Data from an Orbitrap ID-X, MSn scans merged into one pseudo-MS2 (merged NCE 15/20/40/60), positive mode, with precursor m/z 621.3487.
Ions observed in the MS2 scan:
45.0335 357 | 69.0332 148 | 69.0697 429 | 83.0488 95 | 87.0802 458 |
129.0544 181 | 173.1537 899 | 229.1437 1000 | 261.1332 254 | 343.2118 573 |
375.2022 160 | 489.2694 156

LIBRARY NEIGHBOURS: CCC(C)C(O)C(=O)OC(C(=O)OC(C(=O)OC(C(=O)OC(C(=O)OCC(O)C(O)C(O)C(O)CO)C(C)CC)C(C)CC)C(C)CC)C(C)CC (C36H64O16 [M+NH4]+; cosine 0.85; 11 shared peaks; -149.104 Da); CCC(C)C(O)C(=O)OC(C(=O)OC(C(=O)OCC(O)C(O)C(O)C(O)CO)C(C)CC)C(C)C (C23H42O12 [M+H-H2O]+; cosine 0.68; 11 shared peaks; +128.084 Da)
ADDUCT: [M+H-H2O]+
NEUTRAL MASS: 638.3514
FORMULA: C30H54O14
FRAGMENTS: 343.2118 C18H31O6+; 229.1437 C12H21O4+; 173.1537 C10H21O2+; 87.0802 C5H11O+; 69.0697 C5H9+
CLASS: Depsipeptides
GROUPS: ester, alcohol
SMILES: CCC(C)C(O)C(=O)OC(C(=O)OC(C(=O)OC(C(=O)OCC(O)C(O)C(O)C(O)CO)C(C)CC)C(C)CC)C(C)CC
